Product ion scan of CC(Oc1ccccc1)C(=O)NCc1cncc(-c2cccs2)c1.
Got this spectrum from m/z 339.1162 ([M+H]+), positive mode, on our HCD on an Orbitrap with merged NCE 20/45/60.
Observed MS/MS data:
mz:121.0645 int:0.031 C8H9O+
mz:162.0371 int:0.020 C9H8NS+
mz:174.0370 int:0.075 C10H8NS+
mz:188.0527 int:0.171
mz:189.0480 int:0.931 C10H9N2S+
mz:191.0636 int:0.027 C10H11N2S+
mz:217.0795 int:0.027 C12H13N2S+
mz:245.0747 int:0.040 C13H13N2OS+
mz:246.0823 int:0.076 C13H14N2OS+
mz:339.1160 int:1.000 C19H19N2O2S+
